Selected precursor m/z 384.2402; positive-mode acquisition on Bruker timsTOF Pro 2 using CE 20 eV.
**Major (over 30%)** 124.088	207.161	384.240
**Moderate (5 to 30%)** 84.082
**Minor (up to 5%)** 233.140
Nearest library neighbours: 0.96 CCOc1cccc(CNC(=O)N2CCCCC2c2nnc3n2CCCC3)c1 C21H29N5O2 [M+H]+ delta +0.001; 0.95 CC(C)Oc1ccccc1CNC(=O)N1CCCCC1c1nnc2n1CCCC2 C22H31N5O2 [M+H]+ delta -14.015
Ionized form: [M+H]+
What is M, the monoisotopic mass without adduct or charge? 383.2321
Formula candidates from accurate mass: C21H29N5O2 (+2.1 ppm), C14H34FN7S2 (+7.3 ppm), C19H39Cl2NO2 (-7.5 ppm), C13H30FN7O5 (+9.6 ppm); 35 CHNOPSFCl formulas within 10 ppm
Candidate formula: C21H29N5O2
Assigned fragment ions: 233.140 C12H17N4O+, 207.161 C11H19N4+, 124.088 C6H10N3+, 84.082 C5H10N+
Notable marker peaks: 84.082 = tetrahydropyridinium (piperidine type)
Q: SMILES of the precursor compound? O=C(NCc1ccccc1OCC)N1CCCCC1c1nnc2n1CCCC2
